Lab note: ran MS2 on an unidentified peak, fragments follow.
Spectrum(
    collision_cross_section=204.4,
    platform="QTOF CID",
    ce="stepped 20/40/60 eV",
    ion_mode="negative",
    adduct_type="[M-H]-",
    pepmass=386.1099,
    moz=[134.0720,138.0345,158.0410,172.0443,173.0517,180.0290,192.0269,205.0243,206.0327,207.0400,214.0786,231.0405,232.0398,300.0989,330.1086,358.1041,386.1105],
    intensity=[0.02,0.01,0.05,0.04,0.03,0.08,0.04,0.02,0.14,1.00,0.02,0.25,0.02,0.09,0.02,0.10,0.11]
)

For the [M-H]- case the neutral comes to 386.1099 + 1.0073 = 387.1172 Da.
formula_candidates=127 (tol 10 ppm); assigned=C18H18FN5O2S; error=+1.7 ppm; rdbe=12
Can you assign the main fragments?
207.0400 C10H8FN2S-, loss of C8H9N3O2
206.0327 C10H7FN2S-, loss of C8H10N3O2
180.0290 C9H7FNS-, loss of C9H10N4O2
Substructure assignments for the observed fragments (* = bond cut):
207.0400 *Nc1nc(-c2ccc(F)cc2)c(C)s1
206.0327 *Nc1nc(-c2ccc(F)cc2)c(C)s1
180.0290 *c1nc(-c2ccc(F)cc2)c(*)s1
Correct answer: Cc1sc(NC(=O)c2cn(CC3(C)COC3)nn2)nc1-c1ccc(F)cc1 with formula C18H18FN5O2S
